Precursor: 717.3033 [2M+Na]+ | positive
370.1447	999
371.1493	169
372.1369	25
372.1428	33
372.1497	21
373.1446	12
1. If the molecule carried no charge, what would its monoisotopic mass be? 347.1555
2. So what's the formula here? C19H25NO3S
3. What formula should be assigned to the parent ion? C38H50N2NaO6S2+
4. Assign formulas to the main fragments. 370.1447 C19H25NNaO3S+
5. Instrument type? Bruker timsTOF Pro 2
6. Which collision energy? 40 eV
7. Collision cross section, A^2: 259.7
